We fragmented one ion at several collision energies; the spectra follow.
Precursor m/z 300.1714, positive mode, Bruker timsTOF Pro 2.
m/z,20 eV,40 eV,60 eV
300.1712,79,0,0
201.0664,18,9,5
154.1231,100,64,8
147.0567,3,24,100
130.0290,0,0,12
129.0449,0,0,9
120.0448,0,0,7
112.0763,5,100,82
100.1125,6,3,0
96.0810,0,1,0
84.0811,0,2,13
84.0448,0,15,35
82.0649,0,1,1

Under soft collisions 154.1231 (C9H16NO+) leads; under hard collisions 147.0567 (C8H7N2O+) leads.
Q: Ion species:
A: [M+H]+
Q: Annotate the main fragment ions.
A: 201.0664 C11H9N2O2+, 154.1231 C9H16NO+, 147.0567 C8H7N2O+, 130.0290 C8H4NO+, 112.0763 C6H10NO+, 84.0811 C5H10N+, 84.0448 C4H6NO+
Q: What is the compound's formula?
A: C17H21N3O2
Q: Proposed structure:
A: CC(C)N(C(=O)CCn1cnc2ccccc2c1=O)C1CC1
